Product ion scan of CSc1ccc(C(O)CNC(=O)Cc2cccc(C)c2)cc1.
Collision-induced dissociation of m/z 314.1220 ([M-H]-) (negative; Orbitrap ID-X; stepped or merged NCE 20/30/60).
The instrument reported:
n	MZ	Int. (%)	annotation
1	41.9980	100	CNO-
2	105.0703	33	C8H9-
3	137.0059	77	C7H5OS-
4	164.0168	25	C8H6NOS-
5	180.0480	36	C9H10NOS-
6	190.0864	75	C11H12NO2-
7	208.0428	88	C10H10NO2S-
